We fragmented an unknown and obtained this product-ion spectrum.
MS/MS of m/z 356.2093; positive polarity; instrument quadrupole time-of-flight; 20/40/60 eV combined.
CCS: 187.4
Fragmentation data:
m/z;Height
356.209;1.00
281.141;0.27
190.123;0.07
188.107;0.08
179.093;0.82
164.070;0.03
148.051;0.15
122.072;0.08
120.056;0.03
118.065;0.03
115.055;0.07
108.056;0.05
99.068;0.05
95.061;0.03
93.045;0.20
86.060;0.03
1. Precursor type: [M+H]+
2. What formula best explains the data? C19H25N5O2
3. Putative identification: N-methyl-6-[methyl({[(2S,3S)-4-methyl-3-phenylmorpholin-2-yl]methyl})amino]pyridazine-3-carboxamide
4. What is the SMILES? CNC(=O)c1ccc(N(C)CC2OCCN(C)C2c2ccccc2)nn1
